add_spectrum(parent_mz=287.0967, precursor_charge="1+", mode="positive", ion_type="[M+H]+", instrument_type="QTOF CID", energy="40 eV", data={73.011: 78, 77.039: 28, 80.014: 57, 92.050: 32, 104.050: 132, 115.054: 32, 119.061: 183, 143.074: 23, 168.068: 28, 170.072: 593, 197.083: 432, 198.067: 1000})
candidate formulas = C14H14N4OS (+2.1 ppm), C11H12F6N2 (-3.6 ppm), C16H15ClN2O (+7.5 ppm), C14H11FN4O2 (+9.9 ppm); 38 CHNOPSFCl formulas within 10 ppm
formula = C14H14N4OS
fragments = 197.083 C11H9N4+, 73.011 C3H5S+
diagnostic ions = 77.039 = phenyl
smiles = CC(CO)Sc1ccc2nnc(-c3ccccc3)n2n1
